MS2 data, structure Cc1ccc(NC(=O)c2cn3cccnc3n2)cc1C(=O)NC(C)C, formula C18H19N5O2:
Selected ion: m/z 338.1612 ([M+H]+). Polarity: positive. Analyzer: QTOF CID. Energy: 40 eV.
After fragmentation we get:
320.152 84 C18H18N5O+
279.089 220 C15H11N4O2+
251.094 459 C14H11N4O+
224.082 56
223.099 463 C13H11N4+
196.087 74
146.035 999 C7H4N3O+
118.040 79 C6H4N3+
Collision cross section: 180.3
